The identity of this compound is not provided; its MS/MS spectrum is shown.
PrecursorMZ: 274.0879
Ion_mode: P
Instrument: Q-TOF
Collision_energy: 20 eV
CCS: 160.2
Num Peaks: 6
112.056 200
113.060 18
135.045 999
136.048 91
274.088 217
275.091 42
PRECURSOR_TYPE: [M+H]+
Which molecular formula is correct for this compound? C15H12FNO3
Name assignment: 2-(1,3-dioxaindan-5-yl)-N-(2-fluorophenyl)acetamide
Proposed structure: O=C(Cc1ccc2c(c1)OCO2)Nc1ccccc1F
